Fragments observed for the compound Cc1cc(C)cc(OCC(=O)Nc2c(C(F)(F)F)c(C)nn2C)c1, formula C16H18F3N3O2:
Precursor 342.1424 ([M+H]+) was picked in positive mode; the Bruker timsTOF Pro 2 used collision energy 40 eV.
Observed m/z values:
30-100%: 105.0704 [C8H9+]; 172.0686 [C7H8F2N3+]; 178.0591 [C6H7F3N3+]; 180.0739 [C6H9F3N3+]; 192.0747 [C7H9F3N3+]
5-30%: 135.0809 [C9H11O+]; 160.0684 [C6H8F2N3+]; 206.0540 [C7H7F3N3O+]
Collision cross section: 181.5
